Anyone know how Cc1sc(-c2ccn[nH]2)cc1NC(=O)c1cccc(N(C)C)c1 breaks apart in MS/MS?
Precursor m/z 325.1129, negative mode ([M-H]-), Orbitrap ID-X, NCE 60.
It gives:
Dominant (above 30% of base peak) | 291.070 [C16H11N4S-] 204.023 [C9H6N3OS-] 176.017
Intermediate (5-30%) | 41.998 [CNO-] 309.081 [C16H13N4OS-] 82.995 161.017 [C8H5N2S-] 148.022 [C8H6NS-] 177.036 98.006 274.121 307.101 [C17H15N4S-] 177.012 [C8H5N2OS-] 275.093 232.079 65.014 [C3HN2-] 306.094 171.043 325.112 [C17H17N4OS-] 180.048
